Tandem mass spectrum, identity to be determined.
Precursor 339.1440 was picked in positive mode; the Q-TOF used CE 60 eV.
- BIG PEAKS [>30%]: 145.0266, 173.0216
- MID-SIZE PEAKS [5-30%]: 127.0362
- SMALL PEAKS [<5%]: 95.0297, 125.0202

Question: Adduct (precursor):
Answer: [M+H]+
Question: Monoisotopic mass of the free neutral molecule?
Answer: 338.1354
Question: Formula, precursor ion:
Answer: C16H18F3N4O+
Question: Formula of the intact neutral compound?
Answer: C16H17F3N4O
Question: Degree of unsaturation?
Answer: 9
Question: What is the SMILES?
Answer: O=C(c1ccc(C(F)F)c(F)c1)N1CCCC(Cn2cncn2)C1
Question: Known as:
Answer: 1-[4-(difluoromethyl)-3-fluorobenzoyl]-3-[(1H-1,2,4-triazol-1-yl)methyl]piperidine
